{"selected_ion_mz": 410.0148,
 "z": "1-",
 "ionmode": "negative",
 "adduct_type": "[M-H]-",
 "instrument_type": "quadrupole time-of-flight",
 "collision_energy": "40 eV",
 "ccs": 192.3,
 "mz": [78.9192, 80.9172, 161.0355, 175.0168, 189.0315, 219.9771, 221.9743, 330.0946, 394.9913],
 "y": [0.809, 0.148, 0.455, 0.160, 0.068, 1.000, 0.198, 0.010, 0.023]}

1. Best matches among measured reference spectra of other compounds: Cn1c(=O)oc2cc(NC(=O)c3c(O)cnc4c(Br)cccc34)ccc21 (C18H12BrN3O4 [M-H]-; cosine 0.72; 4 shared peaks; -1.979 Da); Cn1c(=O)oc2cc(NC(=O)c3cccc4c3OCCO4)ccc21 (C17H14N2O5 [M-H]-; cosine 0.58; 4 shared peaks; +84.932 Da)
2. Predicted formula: C19H14BrN3O3
3. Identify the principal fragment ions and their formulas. 219.9771 C10H7BrN-; 189.0315 C9H5N2O3-; 175.0168 C8H3N2O3-; 161.0355 C8H5N2O2-; 78.9192 Br-
4. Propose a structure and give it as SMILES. Cc1cc(C(=O)Nc2ccc3c(c2)oc(=O)n3C)c2cc(Br)ccc2n1
